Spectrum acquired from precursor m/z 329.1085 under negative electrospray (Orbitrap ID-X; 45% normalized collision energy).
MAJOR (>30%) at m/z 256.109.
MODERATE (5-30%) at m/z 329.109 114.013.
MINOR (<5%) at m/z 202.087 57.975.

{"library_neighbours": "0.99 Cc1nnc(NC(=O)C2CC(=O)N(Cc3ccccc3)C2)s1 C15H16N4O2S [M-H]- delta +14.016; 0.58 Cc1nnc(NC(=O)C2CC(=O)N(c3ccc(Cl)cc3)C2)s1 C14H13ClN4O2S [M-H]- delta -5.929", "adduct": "[M-H]-", "formula": "C16H18N4O2S", "fragments": "202.087 C12H12NO2-; 114.013 C3H4N3S-", "rdbe": "10", "smiles": "n1nc(NC(=O)C2CC(=O)N(C(C)c3ccccc3)C2)sc1C"}
